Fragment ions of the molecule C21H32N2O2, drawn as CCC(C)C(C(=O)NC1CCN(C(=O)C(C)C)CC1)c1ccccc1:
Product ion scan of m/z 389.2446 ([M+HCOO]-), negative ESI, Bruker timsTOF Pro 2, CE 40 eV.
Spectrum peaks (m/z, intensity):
+++ (>30%): 147.1186 [C11H15-]	131.0880 [C10H11-]. ++ (5-30%): 343.2342.
CCS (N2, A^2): 202.6
